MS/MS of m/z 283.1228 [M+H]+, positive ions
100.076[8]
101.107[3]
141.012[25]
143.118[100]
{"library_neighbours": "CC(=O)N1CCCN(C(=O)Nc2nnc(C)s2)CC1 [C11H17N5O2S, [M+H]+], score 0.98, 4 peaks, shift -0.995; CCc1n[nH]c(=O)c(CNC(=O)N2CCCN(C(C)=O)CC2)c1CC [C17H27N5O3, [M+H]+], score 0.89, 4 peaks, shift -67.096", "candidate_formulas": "C12H24ClO3P (+1.3 ppm), C12H18N4O2S (+1.7 ppm), C7H13F3N8O (-3.3 ppm), C9H17ClF2N6 (-5.7 ppm), C8H18N4O7 (-7.2 ppm); 24 CHNOPSFCl formulas within 10 ppm", "formula": "C12H18N4O2S", "fragments": "143.118 C7H15N2O+; 141.012 C5H5N2OS+; 101.107 C5H13N2+; 100.076 C5H10NO+", "smiles": "CC(=O)N1CCCN(C(=O)Nc2nc(C)cs2)CC1", "name": "4-acetyl-N-(4-methyl-1,3-thiazol-2-yl)-1,4-diazepane-1-carboxamide", "instrument": "Bruker timsTOF Pro 2", "collision_energy": "20 eV", "ccs": "158.7"}
